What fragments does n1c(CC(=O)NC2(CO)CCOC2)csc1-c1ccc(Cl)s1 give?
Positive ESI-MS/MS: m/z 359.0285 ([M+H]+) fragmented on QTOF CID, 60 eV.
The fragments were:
mz,intensity,formula
213.955,100,C8H5ClNS2+
143.967,38,
70.996,23,
178.987,12,
151.976,9,
186.945,4,
83.050,4,C5H7O+
